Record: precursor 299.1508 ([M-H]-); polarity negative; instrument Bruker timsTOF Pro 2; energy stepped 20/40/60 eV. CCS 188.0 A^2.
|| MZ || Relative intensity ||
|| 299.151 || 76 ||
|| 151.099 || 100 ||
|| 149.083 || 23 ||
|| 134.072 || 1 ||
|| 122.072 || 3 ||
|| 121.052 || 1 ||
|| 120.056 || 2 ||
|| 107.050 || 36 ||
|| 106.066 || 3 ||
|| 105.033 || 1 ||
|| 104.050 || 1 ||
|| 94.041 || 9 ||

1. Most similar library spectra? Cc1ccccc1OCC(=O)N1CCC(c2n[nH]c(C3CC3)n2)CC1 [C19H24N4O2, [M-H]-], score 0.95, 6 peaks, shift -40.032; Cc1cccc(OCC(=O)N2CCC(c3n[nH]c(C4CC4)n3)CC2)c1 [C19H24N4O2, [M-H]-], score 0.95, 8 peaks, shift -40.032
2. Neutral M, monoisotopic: 300.1586
3. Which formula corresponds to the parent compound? C16H20N4O2
4. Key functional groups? amide; benzene ring; piperidine
5. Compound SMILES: Cc1ccc(OCC(=O)N2CCC(c3nnc[nH]3)CC2)cc1
6. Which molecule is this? 2-(4-methylphenoxy)-1-[4-(4H-1,2,4-triazol-3-yl)piperidin-1-yl]ethan-1-one
